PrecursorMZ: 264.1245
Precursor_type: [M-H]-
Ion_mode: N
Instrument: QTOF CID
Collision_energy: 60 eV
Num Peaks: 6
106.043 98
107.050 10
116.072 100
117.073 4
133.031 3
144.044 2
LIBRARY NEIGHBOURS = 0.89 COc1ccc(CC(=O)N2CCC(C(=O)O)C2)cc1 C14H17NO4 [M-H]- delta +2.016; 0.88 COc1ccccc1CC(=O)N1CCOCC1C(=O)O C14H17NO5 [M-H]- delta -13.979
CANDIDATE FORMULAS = C14H19NO4 (+1.4 ppm), C11H20FNO5 (-2.9 ppm), C7H16FN7O3 (+7.2 ppm), C12H16FN5O (-8.0 ppm); 12 CHNOPSFCl formulas within 10 ppm
FORMULA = C14H19NO4
FRAGMENTS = 133.031 C8H5O2-, 116.072 C5H10NO2-, 106.043 C7H6O-
SMILES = COc1cccc(CC(=O)NC(C(=O)O)C(C)C)c1
